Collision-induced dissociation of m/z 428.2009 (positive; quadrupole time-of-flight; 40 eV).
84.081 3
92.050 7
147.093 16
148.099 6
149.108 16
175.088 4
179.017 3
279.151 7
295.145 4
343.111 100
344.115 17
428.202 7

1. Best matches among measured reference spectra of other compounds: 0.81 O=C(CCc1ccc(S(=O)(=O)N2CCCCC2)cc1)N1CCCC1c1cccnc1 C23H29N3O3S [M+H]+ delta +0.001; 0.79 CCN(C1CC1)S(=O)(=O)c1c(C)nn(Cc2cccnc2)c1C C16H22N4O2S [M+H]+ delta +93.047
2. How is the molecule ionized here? [M+H]+
3. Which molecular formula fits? C23H29N3O3S
4. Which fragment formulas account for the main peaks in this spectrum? 343.111 C18H19N2O3S+; 279.151 C18H19N2O+; 149.108 C9H13N2+; 147.093 C9H11N2+; 92.050 C6H6N+
5. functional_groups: amide; sulfonamide; benzene ring; pyridine; piperidine
6. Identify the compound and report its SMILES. O=C(CCc1ccc(S(=O)(=O)N2CCCCC2)cc1)N(Cc1cccnc1)C1CC1
